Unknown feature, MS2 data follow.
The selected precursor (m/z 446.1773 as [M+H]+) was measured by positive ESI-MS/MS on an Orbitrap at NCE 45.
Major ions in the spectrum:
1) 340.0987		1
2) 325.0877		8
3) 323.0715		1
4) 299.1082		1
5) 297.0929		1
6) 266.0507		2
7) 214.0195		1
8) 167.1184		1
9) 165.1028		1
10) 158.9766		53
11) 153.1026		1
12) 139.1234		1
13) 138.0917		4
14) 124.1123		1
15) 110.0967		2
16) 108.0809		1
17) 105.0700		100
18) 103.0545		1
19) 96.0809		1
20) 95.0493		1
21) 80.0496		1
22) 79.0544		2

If [M+H]+ is correct, the neutral compound is 446.1773 - 1.0073 = 445.1700 Da.
There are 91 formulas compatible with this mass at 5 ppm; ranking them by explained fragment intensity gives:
C24H29Cl2N3O +2.8 ppm, 100%
C21H30Cl2FN3O2 +0.3 ppm, 99%
C15H27F3N5O5P -0.4 ppm, 99%
Parsimony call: C24H29Cl2N3O (+2.8 ppm, RDBE 11) beats C21H30Cl2FN3O2, which covers the fragments equally but needs more heteroatom kinds.
Subformula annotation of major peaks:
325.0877 C16H19Cl2N2O+, loss of C8H11N
158.9766 C7H5Cl2+, loss of C17H25N3O
138.0917 C8H12NO+, loss of C16H18Cl2N2
105.0700 C8H9+, loss of C16H21Cl2N3O
Fragment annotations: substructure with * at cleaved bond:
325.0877 *C(=O)N1CCCC2(CCN(Cc3ccc(Cl)c(Cl)c3)C2)C1
158.9766 *Cc1ccc(Cl)c(Cl)c1
105.0700 *Cc1ccc(C)cc1
Annotation: Cc1ccc(CNC(=O)N2CCCC3(CCN(Cc4ccc(Cl)c(Cl)c4)C3)C2)cc1, C24H29Cl2N3O
Identify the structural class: Organoheterocyclic compounds / Azaspirodecane derivatives
